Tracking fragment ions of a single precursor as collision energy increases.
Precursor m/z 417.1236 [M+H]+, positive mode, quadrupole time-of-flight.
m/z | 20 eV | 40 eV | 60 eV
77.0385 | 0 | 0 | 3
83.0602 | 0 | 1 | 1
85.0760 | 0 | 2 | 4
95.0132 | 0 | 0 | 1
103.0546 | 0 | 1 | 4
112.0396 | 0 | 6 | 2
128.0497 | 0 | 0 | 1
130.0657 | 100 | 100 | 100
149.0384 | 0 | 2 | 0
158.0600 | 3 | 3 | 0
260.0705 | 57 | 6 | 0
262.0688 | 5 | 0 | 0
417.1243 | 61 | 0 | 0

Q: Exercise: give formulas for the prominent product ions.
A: 130.0657 C9H8N+
Q: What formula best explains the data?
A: C19H20N4O5S
Q: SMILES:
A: NC(=O)c1ccc(S(=O)(=O)N2CCN(C(=O)Cc3c[nH]c4ccccc34)CC2)o1
